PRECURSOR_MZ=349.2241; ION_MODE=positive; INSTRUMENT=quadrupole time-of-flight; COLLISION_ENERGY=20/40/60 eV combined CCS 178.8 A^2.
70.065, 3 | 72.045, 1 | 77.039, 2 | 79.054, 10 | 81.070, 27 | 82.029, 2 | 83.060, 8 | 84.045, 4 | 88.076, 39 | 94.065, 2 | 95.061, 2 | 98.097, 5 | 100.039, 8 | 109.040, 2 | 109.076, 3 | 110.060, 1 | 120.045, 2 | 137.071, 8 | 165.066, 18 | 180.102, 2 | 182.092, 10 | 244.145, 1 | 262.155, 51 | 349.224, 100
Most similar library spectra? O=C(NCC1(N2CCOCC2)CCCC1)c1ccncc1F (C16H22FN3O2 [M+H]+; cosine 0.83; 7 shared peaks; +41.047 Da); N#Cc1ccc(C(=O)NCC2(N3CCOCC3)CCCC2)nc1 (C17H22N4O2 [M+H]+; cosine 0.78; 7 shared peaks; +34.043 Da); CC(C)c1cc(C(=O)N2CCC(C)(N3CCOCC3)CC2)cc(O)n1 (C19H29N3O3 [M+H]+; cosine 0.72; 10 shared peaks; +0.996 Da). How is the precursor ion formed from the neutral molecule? [M+H]+. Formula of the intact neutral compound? C18H28N4O3. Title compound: 3-(3-cyclopropyl-1,2,4-oxadiazol-5-yl)-N-{[1-(morpholin-4-yl)cyclopentyl]methyl}propanamide. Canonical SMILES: O=C(CCc1nc(C2CC2)no1)NCC1(N2CCOCC2)CCCC1.
